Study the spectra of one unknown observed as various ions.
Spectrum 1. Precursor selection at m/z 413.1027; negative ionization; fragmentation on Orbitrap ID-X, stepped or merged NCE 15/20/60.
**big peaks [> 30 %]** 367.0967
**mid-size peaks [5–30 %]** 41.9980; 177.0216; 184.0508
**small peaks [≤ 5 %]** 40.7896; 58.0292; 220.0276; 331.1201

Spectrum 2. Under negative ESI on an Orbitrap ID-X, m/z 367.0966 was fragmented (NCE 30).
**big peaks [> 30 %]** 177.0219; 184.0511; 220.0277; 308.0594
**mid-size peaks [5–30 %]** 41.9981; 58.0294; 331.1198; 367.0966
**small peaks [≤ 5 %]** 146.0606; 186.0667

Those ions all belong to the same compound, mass 368.1045 from 413.1027 as [M+HCOO]-, 368.1039 from 367.0966 as [M-H]-.
What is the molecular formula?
C19H17ClN4O2
Fragment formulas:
from the [M-H]- precursor, 308.0594 C17H11ClN3O-; 220.0277 C10H7ClN3O-; 184.0511 C10H6N3O-; 177.0219 C9H6ClN2-; 41.9981 CNO-
Candidate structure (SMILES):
NC(=O)CC(NC(=O)c1cn[nH]c1-c1ccccc1Cl)c1ccccc1
